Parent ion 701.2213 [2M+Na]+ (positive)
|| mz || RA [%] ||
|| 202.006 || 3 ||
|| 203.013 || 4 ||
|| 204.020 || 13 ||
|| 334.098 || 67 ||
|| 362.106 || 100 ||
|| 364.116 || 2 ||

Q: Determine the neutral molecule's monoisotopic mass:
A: 339.1154
Q: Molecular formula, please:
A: C17H17N5OS
Q: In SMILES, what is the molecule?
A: O=C(Cn1nnc(-c2cccs2)n1)NC1CCCc2ccccc21
Q: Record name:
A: N-(1,2,3,4-tetrahydronaphthalen-1-yl)-2-[5-(thiophen-2-yl)-2H-1,2,3,4-tetrazol-2-yl]acetamide
Q: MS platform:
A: Bruker timsTOF Pro 2
Q: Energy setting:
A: stepped 20/40/60 eV
Q: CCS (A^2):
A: 262.3
